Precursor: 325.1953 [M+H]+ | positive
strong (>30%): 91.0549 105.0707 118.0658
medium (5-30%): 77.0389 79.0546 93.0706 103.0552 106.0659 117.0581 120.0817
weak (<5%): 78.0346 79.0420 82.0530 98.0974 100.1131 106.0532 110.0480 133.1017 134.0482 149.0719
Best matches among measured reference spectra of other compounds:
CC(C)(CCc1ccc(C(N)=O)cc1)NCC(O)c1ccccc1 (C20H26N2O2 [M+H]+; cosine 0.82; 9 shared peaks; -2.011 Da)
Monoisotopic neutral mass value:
324.1871
Chemical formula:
C17H28N2O2S
Precursor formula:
C17H29N2O2S+
Give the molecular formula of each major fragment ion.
118.0658 C8H8N+, 105.0707 C8H9+, 91.0549 C7H7+
What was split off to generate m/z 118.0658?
C9H21NO2S
How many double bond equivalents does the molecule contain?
5
Which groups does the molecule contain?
tertiary amine; sulfonamide; benzene ring; piperidine
Which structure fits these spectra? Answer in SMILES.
CCCS(=O)(=O)NCc1ccccc1CN1CCCC(C)C1
What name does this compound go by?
N-({2-[(3-methylpiperidin-1-yl)methyl]phenyl}methyl)propane-1-sulfonamide
Which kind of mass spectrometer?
Bruker timsTOF Pro 2
Collision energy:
60 eV
CCS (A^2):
173.0
